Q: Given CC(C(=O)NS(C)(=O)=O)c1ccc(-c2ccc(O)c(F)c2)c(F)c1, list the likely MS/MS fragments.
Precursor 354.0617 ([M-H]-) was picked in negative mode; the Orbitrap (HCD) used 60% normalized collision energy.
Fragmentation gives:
41.9982:0.103
93.9966:0.104
185.0773:0.171
193.0664:0.081
203.0879:0.267
211.0569:0.161
213.0723:1.000
231.0631:0.312
233.0786:0.199
